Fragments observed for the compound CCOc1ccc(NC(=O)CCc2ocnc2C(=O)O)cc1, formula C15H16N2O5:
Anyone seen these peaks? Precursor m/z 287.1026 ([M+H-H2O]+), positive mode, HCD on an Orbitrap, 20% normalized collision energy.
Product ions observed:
[
96.0810|100% <C6H10N+>
259.1093|95% <C14H15N2O3+>
287.1046|76% <C15H15N2O4+>
69.0700|76%
215.0827|26% <C12H11N2O2+>
140.0349|22% <C6H6NO3+>
162.0918|21% <C10H12NO+>
245.0936|17% <C13H13N2O3+>
124.0399|15% <C6H6NO2+>
117.0577|13% <C8H7N+>
138.0919|12% <C8H12NO+>
]
